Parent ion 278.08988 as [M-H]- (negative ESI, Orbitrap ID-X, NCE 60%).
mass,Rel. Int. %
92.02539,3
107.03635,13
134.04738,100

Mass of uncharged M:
279.0968
Major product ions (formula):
134.04738 C5H4N5-
The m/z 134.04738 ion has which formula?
C5H4N5-
Which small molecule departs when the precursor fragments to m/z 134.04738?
C6H8O4
Telltale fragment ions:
134.04738 = deprotonated adenine
What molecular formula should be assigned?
C11H13N5O4
RDBE:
8
Which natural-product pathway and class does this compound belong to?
Carbohydrates / Nucleosides / Purine nucleos(t)ides
Functional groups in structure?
alcohol, aniline nitrogen, imidazole, pyrimidine
Which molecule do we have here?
decoyinine
Proposed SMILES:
C1(CO)(n2cnc3c(N)ncnc32)OC(=C)C(O)C1O
